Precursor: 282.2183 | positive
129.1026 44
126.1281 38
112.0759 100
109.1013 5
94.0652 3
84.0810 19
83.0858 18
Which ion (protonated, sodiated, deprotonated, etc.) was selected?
[M+H]+
Formula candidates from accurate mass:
C8H27N9S (0.0 ppm), C12H28FN3O3 (-1.6 ppm), C15H27N3O2 (+2.5 ppm), C10H28ClN7 (+5.5 ppm), C8H24FN9O (+8.0 ppm)
Deduce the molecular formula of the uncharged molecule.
C15H27N3O2
Contained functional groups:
amide; primary amine; piperidine
Name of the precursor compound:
1-(2-amino-3-cyclohexylpropanoyl)piperidine-4-carboxamide
What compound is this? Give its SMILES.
NC(=O)C1CCN(C(=O)C(N)CC2CCCCC2)CC1
Instrument:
Bruker timsTOF Pro 2
Energy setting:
40 eV
CCS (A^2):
170.8
